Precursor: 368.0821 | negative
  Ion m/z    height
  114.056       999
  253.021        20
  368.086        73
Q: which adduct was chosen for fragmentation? [M-H]-. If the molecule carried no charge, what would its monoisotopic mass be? 369.0892. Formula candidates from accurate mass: C16H17ClFN3O4 (+0.6 ppm), C9H17ClFN9O2S (-1.3 ppm), C12H24ClF3NO2PS (-3.3 ppm), C15H12FN9S (-7.2 ppm), C12H21ClFN5OS2 (+9.1 ppm); 127 CHNOPSFCl formulas within 10 ppm. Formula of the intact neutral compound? C16H17ClFN3O4. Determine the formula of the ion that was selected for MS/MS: C16H16ClFN3O4-. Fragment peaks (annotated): 114.056 C5H8NO2-. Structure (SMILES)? O=C(O)C1CCN(C(=O)NC2CCN(c3ccc(F)c(Cl)c3)C2=O)C1. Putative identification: 1-{[1-(3-chloro-4-fluorophenyl)-2-oxopyrrolidin-3-yl]carbamoyl}pyrrolidine-3-carboxylic acid. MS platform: Bruker timsTOF Pro 2. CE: 20/40/60 eV combined. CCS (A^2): 194.9.
